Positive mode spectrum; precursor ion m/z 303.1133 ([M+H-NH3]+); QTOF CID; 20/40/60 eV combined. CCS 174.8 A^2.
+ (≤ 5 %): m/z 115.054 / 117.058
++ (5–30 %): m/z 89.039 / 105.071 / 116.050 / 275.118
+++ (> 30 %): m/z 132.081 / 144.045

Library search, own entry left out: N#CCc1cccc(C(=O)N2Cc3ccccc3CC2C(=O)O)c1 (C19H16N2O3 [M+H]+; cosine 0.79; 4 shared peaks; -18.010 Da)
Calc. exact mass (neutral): 319.1321
What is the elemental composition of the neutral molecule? C19H17N3O2
Which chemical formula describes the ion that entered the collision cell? C19H15N2O2+
Exercise: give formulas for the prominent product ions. 275.118 C18H15N2O+, 144.045 C9H6NO+, 132.081 C9H10N+, 117.058 C8H7N+, 116.050 C8H6N+, 105.071 C8H9+, 89.039 C7H5+
Moieties: amide; benzene ring; indole
Molecular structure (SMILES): NC(=O)C1c2ccccc2CCN1C(=O)c1cc2ccccc2[nH]1
